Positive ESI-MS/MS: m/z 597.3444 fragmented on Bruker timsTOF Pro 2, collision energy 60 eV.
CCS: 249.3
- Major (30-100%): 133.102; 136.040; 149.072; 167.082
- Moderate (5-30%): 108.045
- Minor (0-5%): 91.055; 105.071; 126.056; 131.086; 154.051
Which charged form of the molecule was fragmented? [2M+H]+. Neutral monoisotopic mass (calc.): 298.1681. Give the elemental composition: C18H22N2O2. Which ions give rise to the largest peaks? 167.082 C8H11N2O2+; 136.040 C7H6NO2+; 133.102 C10H13+. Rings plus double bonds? 9. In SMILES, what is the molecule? Cc1cc(O)nc(C(=O)N(C)C(C)c2ccc(C)cc2C)c1.
